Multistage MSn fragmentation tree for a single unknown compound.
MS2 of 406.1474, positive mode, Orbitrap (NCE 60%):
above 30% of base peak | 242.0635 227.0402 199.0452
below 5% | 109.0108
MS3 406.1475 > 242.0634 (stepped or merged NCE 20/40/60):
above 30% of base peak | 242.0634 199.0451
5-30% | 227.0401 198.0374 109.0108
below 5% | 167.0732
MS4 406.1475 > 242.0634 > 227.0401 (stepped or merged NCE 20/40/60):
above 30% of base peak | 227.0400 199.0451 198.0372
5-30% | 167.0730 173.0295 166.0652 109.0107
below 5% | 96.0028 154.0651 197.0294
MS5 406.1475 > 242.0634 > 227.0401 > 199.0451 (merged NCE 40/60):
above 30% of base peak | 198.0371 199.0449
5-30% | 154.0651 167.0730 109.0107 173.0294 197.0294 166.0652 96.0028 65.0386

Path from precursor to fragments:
C24H24NO3S+ -(C10H12O2)-> C14H12NOS+ -(CH3)-> C13H9NOS+ -(CO)-> C12H9NS+
{"adduct": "[M+H-H2O]+", "formula": "C24H25NO4S", "smiles": "COc1ccc(C(=O)CC(Sc2ccccc2N)c2ccc(OC)c(OC)c2)cc1"}
